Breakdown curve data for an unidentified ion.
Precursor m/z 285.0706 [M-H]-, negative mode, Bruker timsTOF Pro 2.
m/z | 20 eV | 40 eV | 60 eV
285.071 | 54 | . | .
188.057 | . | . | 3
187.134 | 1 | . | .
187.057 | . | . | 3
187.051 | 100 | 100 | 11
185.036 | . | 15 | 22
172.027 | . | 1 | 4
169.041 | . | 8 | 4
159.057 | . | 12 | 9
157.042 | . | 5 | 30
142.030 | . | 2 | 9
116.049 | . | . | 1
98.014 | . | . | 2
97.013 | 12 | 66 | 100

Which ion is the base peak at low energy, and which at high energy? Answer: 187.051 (C10H7N2O2-) and 97.013 (C5H5S-), respectively.
{"fragments": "187.051 C10H7N2O2-, 159.057 C9H7N2O-, 157.042 C9H5N2O-, 97.013 C5H5S-", "formula": "C15H14N2O2S", "smiles": "Cc1ccc(C(=O)Nc2ccc3c(c2)CCC(=O)N3)s1"}
